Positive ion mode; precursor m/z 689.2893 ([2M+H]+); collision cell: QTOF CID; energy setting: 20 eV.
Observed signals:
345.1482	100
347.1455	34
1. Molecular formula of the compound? C18H21ClN4O
2. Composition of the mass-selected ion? C36H43Cl2N8O2+
3. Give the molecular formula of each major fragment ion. 345.1482 C18H22ClN4O+
